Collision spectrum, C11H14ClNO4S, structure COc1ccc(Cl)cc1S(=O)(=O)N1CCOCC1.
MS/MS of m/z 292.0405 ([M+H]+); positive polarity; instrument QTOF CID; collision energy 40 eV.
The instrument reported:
- low abundance (<5%): 139.0064
- less abundant (5-30%): 75.0230,86.0601,87.0677,93.0335,94.0408,113.0155,125.9874,129.0107,157.0057
- abundant (>30%): 77.0388,110.9999
